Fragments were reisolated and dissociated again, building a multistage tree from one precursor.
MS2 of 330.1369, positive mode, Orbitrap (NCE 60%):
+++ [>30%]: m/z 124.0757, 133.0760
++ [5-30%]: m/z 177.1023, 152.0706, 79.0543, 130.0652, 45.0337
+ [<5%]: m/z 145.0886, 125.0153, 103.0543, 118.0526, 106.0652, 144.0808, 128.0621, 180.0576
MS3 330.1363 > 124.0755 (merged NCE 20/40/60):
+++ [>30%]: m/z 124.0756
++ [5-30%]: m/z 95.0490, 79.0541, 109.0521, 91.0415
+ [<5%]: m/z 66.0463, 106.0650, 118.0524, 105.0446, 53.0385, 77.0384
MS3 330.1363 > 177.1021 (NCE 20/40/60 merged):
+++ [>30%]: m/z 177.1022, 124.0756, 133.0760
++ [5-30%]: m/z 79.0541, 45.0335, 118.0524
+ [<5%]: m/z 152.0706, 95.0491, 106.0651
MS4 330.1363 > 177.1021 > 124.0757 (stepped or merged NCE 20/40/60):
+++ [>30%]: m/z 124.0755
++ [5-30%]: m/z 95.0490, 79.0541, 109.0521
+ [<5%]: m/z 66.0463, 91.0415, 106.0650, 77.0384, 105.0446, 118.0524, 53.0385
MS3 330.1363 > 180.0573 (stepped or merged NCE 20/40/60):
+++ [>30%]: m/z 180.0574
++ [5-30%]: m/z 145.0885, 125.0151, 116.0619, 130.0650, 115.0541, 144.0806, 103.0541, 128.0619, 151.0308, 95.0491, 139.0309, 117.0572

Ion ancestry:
C18H21ClN3O+ -(C8H8ClN)-> C10H13N2O+ -(C3H3N)-> C7H10NO+
C18H21ClN3O+ -(C8H10N2O)-> C10H11ClN+
Determine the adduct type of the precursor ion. [M+H]+. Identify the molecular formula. C18H20ClN3O. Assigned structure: CCc1ccnc(C(=O)N2CCNC(c3ccc(Cl)cc3)C2)c1.
